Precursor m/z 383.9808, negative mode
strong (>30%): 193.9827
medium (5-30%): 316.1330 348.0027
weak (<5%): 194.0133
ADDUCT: [M+Cl]-
FORMULA: C15H12ClN3OS2
FRAGMENTS: 348.0027 C15H11ClN3OS2-, 193.9827 C9H5ClNS-
SMILES: CC(=O)Nc1nc(CSc2ccnc3cc(Cl)ccc23)cs1
INSTRUMENT: Orbitrap ID-X
COLLISION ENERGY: NCE 20%
